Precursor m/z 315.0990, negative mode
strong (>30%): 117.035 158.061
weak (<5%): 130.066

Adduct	[M-H]-
Candidate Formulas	C16H16N2O5 (+1.1 ppm), C7H15F3N8OS (+6.7 ppm), C9H21N2O8P (+8.6 ppm), C16H17ClN4O (-8.9 ppm); 59 CHNOPSFCl formulas within 10 ppm
Formula	C16H16N2O5
Fragments	158.061 C10H8NO-; 130.066 C9H8N-
Smiles	Cc1nc(-c2ccccc2)oc1C(=O)N1CCOCC1C(=O)O
Instrument	Bruker timsTOF Pro 2
Collision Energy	40 eV
Ccs	176.2
